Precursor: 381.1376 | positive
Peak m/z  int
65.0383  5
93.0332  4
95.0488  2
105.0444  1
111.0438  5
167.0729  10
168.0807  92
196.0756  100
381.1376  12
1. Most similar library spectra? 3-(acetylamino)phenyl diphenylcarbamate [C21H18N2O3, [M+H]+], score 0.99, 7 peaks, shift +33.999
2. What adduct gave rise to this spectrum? [M+H]+
3. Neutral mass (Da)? 380.1307
4. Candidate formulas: C12H24N6O4S2 (+0.7 ppm), C20H20N4O2S (-1.0 ppm), C14H25ClF4N2OS (-2.4 ppm); 62 CHNOPSFCl formulas within 5 ppm
5. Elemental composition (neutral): C20H20N4O2S
6. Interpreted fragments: 196.0756 C13H10NO+, 168.0807 C12H10N+, 167.0729 C12H9N+
7. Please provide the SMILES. c1ccc(N(C(=O)Oc2nsnc2N2CCCCC2)c2ccccc2)cc1
8. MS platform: Orbitrap ID-X
9. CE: stepped or merged NCE 15/20/60
